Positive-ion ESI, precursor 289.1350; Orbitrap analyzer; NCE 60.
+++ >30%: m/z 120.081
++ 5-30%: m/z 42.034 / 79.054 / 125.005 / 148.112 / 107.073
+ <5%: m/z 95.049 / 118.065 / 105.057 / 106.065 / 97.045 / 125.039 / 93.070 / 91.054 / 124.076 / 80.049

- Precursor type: [M+H-H2O]+
- Which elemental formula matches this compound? C16H19FN2O3
- Structure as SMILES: OC(CCNC(=O)COc1ccccc1F)c1cccn1C
